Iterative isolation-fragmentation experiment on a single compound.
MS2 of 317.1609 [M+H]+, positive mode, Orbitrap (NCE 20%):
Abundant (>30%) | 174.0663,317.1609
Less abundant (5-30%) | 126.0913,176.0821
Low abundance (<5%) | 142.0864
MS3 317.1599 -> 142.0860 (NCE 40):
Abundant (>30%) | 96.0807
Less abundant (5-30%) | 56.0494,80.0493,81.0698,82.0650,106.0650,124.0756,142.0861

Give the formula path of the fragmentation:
C16H21N4O3+ -(C9H9N3O)-> C7H12NO2+
- Composition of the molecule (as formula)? C16H20N4O3
- SMILES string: Cc1nn(C)c2ncc(C(=O)N3CCCC(CC(=O)O)C3)cc12
